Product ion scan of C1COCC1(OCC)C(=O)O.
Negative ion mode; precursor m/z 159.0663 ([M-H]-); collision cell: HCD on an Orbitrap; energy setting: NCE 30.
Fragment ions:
- (43.018 1000) (C2H3O-)
- (45.034 413) (C2H5O-)
- (159.066 292) (C7H11O4-)
- (57.034 175) (C3H5O-)
- (41.003 128) (C2HO-)
